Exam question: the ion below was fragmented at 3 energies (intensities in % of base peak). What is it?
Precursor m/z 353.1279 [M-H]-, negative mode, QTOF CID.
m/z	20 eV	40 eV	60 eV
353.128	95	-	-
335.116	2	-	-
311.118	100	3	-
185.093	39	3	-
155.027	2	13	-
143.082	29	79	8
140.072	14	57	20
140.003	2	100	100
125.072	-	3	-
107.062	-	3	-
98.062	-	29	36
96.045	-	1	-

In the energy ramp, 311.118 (C15H20ClN2O3-) starts as the base peak and 140.003 (C7H5ClO-) ends as it.
fragments	311.118 C15H20ClN2O3-, 185.093 C8H13N2O3-, 155.027 C8H8ClO-, 143.082 C6H11N2O2-, 140.072 C7H10NO2-, 140.003 C7H5ClO-, 98.062 C5H8NO-
formula	C17H23ClN2O4
smiles	COc1ccc(CCNC(=O)C2(O)CCCN(C(C)=O)C2)c(Cl)c1
name	1-acetyl-N-[2-(2-chloro-4-methoxyphenyl)ethyl]-3-hydroxypiperidine-3-carboxamide
